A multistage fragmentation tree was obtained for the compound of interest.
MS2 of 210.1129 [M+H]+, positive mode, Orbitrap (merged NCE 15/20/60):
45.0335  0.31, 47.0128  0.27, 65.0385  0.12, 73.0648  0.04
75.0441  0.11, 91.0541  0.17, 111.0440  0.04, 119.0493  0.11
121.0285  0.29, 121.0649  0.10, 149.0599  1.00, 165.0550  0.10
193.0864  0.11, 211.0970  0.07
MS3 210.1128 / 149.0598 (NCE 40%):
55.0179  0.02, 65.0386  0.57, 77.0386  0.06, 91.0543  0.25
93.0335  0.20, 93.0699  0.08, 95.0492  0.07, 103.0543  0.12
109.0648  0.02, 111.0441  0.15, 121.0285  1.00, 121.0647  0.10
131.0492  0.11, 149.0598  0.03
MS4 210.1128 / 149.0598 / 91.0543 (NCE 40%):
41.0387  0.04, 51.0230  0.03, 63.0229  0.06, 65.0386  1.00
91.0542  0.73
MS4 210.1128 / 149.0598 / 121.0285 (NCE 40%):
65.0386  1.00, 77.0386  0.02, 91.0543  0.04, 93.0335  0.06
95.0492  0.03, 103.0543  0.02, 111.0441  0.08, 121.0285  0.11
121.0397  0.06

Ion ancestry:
C11H16NO3+, minus C2H7NO gives C9H9O2+, minus C2H2O2 gives C7H7+
C11H16NO3+, minus C2H7NO gives C9H9O2+, minus C2H4 gives C7H5O2+
FORMULA	C11H15NO3
SMILES	CCOCCOc1ccccc1C(N)=O
NAME	Etosalamide
